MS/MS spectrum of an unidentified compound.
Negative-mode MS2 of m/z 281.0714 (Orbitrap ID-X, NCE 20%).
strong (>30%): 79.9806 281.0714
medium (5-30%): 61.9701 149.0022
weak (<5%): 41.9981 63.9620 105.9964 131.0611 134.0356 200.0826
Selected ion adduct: [M-H]-. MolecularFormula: C11H14N4O3S. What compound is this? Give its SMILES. Cc1c(C(=O)NCCS(N)(=O)=O)ccc2cncn12.
